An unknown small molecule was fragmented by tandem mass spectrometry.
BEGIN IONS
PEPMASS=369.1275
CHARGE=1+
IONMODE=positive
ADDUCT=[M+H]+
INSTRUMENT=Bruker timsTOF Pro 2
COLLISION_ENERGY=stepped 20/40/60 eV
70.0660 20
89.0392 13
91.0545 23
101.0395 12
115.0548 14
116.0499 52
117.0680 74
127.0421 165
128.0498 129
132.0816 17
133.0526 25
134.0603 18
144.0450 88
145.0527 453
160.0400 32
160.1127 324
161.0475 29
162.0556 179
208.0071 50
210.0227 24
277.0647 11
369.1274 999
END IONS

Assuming [M+H]+, subtracting the adduct gives 369.1275 - 1.0073 = 368.1202 Da for the neutral.
115 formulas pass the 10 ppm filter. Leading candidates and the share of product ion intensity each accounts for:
C13H20N8OS2 +0.2 ppm, 100%
C15H15F3N6O2 -1.7 ppm, 100%
C20H20N2O3S +2.1 ppm, 100%
C12H16N8O6 +2.6 ppm, 100%
Fragments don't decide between C20H20N2O3S and C12H16N8O6 here. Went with C20H20N2O3S (+2.1 ppm, RDBE 12).
Taking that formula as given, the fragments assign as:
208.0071 C9H6NO3S+, loss of C11H15N
160.1127 C11H14N+, loss of C9H7NO3S
145.0527 C9H7NO+, loss of C11H14NO2S
144.0450 C9H6NO+, loss of C11H15NO2S
128.0498 C9H6N+, loss of C11H15NO3S
117.0680 C9H9+, loss of C11H12N2O3S
116.0499 C8H6N+, loss of C12H15NO3S
Observed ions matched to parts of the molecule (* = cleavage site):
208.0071 *S(=O)(=O)c1ccc2[nH]c(=O)ccc2c1
160.1127 *N1CCCC1Cc1ccccc1
145.0527 *c1ccc2[nH]c(=O)ccc2c1
144.0450 *c1ccc2[nH]c(=O)ccc2c1
Matched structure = 6-[(2-benzylpyrrolidin-1-yl)sulfonyl]-1,2-dihydroquinolin-2-one, C20H20N2O3S, O=c1ccc2cc(S(=O)(=O)N3CCCC3Cc3ccccc3)ccc2[nH]1
Stereoisomers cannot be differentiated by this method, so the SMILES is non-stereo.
